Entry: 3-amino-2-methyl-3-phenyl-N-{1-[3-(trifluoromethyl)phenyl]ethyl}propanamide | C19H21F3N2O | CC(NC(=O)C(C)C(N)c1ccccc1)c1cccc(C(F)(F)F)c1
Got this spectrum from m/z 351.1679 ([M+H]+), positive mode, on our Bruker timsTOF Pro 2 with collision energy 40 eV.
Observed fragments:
m/z;интенсивность (%);отнесение
173.0579;100;C9H8F3+
153.0516;46;C9H7F2+
133.0451;25;C9H6F+
106.0653;21;C7H8N+
91.0543;11;C7H7+
79.0542;3;C6H7+
Ion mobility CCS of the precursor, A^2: 183.7
